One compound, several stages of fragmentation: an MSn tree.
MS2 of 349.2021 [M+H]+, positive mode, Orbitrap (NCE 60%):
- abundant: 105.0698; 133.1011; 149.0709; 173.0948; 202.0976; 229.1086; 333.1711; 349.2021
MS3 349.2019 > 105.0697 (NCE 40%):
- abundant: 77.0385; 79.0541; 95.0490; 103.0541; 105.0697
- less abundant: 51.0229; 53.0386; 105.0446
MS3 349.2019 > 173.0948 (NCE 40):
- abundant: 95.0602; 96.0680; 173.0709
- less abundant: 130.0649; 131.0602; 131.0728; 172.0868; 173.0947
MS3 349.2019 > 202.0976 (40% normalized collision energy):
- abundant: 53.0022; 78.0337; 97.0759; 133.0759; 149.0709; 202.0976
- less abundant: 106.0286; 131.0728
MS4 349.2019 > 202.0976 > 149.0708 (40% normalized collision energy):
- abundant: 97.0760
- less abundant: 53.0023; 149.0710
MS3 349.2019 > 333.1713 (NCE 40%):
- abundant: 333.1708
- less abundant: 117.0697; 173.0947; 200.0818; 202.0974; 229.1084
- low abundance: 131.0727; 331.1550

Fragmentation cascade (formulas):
C21H25N4O+ -(C13H16N4O)-> C8H9+
C21H25N4O+ -(C11H14NO)-> C10H11N3+
C21H25N4O+ -(C10H13N)-> C11H12N3O+ -(C3H3N)-> C8H9N2O+
C21H25N4O+ -(CH4)-> C20H21N4O+
formula	C21H24N4O
name	6-(3,5-DIMETHYL-1H-PYRAZOL-1-YL)-N-{[4-(PROPAN-2-YL)PHENYL]METHYL}PYRIDINE-3-CARBOXAMIDE
smiles	Cc1cc(C)nn1-c1ccc(C(=O)NCc2ccc(C(C)C)cc2)cn1
